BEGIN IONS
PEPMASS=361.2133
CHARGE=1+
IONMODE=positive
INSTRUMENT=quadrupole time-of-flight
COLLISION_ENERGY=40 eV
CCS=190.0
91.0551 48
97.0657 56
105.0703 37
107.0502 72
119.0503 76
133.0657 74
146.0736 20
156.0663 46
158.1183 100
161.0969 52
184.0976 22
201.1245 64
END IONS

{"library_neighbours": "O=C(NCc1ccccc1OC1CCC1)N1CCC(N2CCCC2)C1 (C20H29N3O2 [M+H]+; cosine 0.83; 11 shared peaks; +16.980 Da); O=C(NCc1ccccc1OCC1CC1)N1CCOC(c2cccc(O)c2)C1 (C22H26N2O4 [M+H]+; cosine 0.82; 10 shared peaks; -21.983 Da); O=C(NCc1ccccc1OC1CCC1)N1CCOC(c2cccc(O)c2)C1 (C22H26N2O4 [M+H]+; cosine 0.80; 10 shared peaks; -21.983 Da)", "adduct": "[M+H]+", "candidate_formulas": "C12H30ClFN6O3 (+2.3 ppm), C20H28N2O4 (+3.1 ppm), C10H26F2N8O4 (+4.2 ppm); 40 CHNOPSFCl formulas within 10 ppm", "formula": "C20H28N2O4", "smiles": "O=C(NCc1ccccc1OCC1CC1)N1CCOC2(CCOCC2)C1"}
